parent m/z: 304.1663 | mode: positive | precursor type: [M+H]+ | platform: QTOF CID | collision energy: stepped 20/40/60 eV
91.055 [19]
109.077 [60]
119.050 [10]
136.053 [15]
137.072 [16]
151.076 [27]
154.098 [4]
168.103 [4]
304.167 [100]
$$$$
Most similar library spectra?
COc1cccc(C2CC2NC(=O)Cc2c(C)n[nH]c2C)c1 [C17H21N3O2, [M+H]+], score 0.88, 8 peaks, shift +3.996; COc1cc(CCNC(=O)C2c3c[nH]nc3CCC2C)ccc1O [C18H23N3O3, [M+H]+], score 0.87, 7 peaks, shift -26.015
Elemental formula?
C16H21N3O3
What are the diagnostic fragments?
91.055 = benzyl/tropylium
Notes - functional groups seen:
amide, phenol, methoxy, benzene ring, pyrazole
Propose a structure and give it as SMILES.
COc1cc(CCNC(=O)Cc2c(C)n[nH]c2C)ccc1O
Which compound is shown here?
2-(3,5-dimethyl-1H-pyrazol-4-yl)-N-[2-(4-hydroxy-3-methoxyphenyl)ethyl]acetamide
